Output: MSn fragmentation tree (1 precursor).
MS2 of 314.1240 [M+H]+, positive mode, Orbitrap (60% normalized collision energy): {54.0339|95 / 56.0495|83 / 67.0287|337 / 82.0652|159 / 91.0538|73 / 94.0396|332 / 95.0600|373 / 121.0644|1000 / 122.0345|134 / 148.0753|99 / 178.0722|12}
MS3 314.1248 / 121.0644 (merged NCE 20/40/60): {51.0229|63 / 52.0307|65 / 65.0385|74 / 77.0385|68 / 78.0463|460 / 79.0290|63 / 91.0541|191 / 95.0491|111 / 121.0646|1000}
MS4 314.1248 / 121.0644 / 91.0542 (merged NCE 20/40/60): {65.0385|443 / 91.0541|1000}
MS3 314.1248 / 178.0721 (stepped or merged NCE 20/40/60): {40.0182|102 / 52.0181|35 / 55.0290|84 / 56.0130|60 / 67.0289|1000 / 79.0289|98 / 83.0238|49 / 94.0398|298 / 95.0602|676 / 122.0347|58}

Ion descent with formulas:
C15H16N5O3+, minus C7H7N5O2 gives C8H9O+, minus CH2O gives C7H7+
C15H16N5O3+, minus C8H8O2 gives C7H8N5O+
Q: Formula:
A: C15H15N5O3
Q: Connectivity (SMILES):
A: C(C)n1nnc2c(=O)n(CC(=O)c3ccc(OC)cc3)cnc21
